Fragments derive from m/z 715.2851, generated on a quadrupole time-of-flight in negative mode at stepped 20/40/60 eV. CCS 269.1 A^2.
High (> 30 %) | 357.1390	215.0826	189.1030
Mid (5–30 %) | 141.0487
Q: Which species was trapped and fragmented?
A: [2M-H]-
Q: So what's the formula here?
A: C18H22N4O2S
Q: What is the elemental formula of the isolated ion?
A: C36H43N8O4S2-
Q: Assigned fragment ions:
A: 357.1390 C18H21N4O2S-, 215.0826 C12H11N2O2-, 189.1030 C11H13N2O-, 141.0487 C6H9N2S-
Q: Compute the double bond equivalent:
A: 10
Q: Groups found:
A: alcohol; urea; benzene ring; indole; thiazole
Q: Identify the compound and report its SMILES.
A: CCc1nc(NC(=O)NC(CO)Cc2c[nH]c3ccccc23)sc1C
Q: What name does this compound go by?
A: 3-(4-ethyl-5-methyl-1,3-thiazol-2-yl)-1-[1-hydroxy-3-(1H-indol-3-yl)propan-2-yl]urea
